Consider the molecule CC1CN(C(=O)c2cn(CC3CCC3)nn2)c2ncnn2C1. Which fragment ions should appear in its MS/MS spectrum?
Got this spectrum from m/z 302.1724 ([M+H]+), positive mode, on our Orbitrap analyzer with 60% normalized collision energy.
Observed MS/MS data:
strong (>30%): 97.039 106.040 [C5H4N3+] 125.034 150.066 [C7H8N3O+] 153.113 [C7H13N4+] 179.129 [C9H15N4+]
